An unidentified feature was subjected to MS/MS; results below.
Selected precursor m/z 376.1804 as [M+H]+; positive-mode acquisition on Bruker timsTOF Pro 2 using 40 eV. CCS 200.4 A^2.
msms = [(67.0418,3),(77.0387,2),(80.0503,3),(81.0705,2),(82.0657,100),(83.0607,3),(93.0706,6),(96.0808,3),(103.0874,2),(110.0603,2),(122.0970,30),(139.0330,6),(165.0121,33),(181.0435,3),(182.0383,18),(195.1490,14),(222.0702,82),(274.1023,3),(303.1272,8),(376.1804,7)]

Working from [M+H]+: M = 376.1804 - 1.0073 = 375.1731 Da.
formula_candidates=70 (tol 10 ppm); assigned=C18H25N5O2S; error=+0.6 ppm; rdbe=9
The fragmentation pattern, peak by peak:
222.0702 C10H12N3OS+, loss of C8H14N2O
182.0383 C7H8N3OS+, loss of C11H18N2O
165.0121 C7H5N2OS+, loss of C11H21N3O
122.0970 C8H12N+, loss of C10H14N4O2S
82.0657 C5H8N+, loss of C13H18N4O2S
Candidate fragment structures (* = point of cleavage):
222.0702 *CC(C*)NC(=O)c1cn2cc(C)nc2s1
182.0383 *NC(=O)c1cn2cc(C)nc2s1
165.0121 *C(=O)c1cn2cc(C)nc2s1
122.0970 *CN1C2CCC1CC(*)C2
Hence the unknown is Cc1cn2cc(C(=O)NC3CC4CCC(C3)N4CC(=O)N(C)C)sc2n1, corresponding to C18H25N5O2S.
